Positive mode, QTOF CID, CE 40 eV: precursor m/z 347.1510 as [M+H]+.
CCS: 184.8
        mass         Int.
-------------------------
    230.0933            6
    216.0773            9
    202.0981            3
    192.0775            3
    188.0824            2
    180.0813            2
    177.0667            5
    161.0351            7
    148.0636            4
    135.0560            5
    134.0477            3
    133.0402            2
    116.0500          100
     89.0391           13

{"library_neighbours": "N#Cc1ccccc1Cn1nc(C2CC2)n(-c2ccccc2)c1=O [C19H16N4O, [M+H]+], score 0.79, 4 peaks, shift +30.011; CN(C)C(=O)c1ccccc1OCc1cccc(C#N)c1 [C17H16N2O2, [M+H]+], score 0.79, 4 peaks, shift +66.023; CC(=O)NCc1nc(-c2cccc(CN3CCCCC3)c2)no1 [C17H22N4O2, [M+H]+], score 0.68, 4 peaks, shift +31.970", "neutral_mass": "346.1430", "formula": "C20H18N4O2", "fragments": "216.0773 C11H10N3O2+, 116.0500 C8H6N+, 89.0391 C7H5+", "smiles": "C=CCN(Cc1ccc(C#N)cc1)C(=O)c1cc(C)nc2onc(C)c12"}
